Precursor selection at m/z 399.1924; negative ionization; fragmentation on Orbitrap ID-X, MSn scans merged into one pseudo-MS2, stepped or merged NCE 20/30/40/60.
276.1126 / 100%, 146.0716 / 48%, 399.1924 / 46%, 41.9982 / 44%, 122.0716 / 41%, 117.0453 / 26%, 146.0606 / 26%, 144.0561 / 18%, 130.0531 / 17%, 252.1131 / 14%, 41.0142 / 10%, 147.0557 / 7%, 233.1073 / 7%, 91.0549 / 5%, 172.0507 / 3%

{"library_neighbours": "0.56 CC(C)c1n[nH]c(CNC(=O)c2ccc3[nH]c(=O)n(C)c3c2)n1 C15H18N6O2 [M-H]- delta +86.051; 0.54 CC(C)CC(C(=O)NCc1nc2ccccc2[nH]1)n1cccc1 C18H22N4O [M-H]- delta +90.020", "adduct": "[M-H]-", "formula": "C23H24N6O", "smiles": "Cc1cc(C)nc(NC(Cc2ccccc2)C(=O)NCc2nc3ccccc3[nH]2)n1"}
